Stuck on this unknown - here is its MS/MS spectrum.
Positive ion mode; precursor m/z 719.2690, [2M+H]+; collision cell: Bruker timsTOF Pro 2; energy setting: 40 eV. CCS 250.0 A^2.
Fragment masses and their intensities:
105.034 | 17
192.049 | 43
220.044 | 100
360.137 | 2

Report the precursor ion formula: C36H43N6O6S2+
Fragment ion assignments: 220.044 C11H10NO2S+, 192.049 C10H10NOS+, 105.034 C7H5O+
Formula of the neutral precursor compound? C18H21N3O3S
Groups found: amide, lactam, thioether, benzene ring, piperazine
Assigned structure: O=C(C1CSCN1C(=O)c1ccccc1)N1CCN(C2CC2)C(=O)C1
Which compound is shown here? 4-[(4R)-3-benzoyl-1,3-thiazolidine-4-carbonyl]-1-cyclopropylpiperazin-2-one
